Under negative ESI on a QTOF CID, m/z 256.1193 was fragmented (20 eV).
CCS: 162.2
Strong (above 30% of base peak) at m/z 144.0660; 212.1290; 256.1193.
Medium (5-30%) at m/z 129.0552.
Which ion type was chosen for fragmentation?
[M-H]-
What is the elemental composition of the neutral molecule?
C12H19NO5
Which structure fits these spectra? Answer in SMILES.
O=C(O)CC1COCCN1C(=O)COCC1CC1
